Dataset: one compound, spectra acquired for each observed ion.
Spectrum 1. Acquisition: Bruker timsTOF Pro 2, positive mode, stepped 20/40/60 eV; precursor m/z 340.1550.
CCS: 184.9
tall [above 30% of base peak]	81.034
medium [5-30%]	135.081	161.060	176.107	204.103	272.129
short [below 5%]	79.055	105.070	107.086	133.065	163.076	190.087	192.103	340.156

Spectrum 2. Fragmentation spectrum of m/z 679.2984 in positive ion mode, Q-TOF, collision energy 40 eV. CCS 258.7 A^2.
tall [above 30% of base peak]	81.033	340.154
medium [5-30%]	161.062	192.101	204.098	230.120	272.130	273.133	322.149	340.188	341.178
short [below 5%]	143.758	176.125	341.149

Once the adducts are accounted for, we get 339.1477 from 340.1550 as [M+H]+; 339.1456 from 679.2984 as [2M+H]+.
formula	C20H21NO4
fragments	from the [2M+H]+ precursor, 272.130 C16H18NO3+; 230.120 C14H16NO2+; 161.062 C10H9O2+; 81.033 C5H5O+
name	2-(4-ethylphenoxy)-N,N-bis[(furan-2-yl)methyl]acetamide
smiles	CCc1ccc(OCC(=O)N(Cc2ccco2)Cc2ccco2)cc1
